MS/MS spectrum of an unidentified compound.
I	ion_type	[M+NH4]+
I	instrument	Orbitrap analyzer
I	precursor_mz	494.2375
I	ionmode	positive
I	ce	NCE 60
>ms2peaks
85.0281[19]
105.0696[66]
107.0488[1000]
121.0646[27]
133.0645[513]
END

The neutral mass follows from [M+NH4]+ as 494.2375 - 18.0338 = 476.2037 Da.
The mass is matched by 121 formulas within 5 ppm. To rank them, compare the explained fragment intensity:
C19H33N4O8P +0.2 ppm, 100%
C20H33ClN4O7 -0.2 ppm, 100%
C24H27F3N4O3 +0.3 ppm, 100%
C22H24N10O3 +0.8 ppm, 100%
C25H32O9 -2.0 ppm, 100%
Coverage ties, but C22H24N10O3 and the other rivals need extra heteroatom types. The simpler C25H32O9 is right (-2.0 ppm; RDBE 10).
Top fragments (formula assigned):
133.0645 C9H9O+, loss of C16H27NO8
107.0488 C7H7O+, loss of C18H29NO8; hydroxybenzyl
105.0696 C8H9+, loss of C17H27NO9
Class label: Phenylpropanoids and polyketides > Diarylheptanoids > Linear diarylheptanoids
The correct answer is 1,7-bis(4-hydroxyphenyl)-5-[(2R,3R,4S,5S,6R)-3,4,5-trihydroxy-6-(hydroxymethyl)oxan-2-yl]oxyheptan-3-one, C25H32O9, SMILES C(Cc1ccc(O)cc1)C(=O)CC(CCc1ccc(O)cc1)OC1OC(CO)C(O)C(O)C1O.
